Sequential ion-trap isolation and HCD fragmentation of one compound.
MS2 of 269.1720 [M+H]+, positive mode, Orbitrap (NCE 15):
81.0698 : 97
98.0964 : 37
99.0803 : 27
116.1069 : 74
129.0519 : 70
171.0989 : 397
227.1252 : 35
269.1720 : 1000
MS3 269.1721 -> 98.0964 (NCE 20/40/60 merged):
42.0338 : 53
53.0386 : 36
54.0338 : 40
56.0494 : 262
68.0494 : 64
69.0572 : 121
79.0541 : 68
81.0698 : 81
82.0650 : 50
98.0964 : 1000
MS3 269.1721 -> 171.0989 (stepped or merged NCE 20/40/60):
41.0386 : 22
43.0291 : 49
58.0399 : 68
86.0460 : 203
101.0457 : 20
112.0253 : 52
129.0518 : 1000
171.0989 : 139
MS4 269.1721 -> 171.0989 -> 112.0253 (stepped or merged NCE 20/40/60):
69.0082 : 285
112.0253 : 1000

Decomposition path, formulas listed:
C11H21N6O2+ -(C5H9N5O2)-> C6H12N+
C11H21N6O2+ -(C6H10O)-> C5H11N6O+ -(C3H9N)-> C2H2N5O+
Question: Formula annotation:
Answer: C11H20N6O2
Question: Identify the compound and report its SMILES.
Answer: CCC1OCCC1NC(=O)Nc1nnn(C(C)C)n1
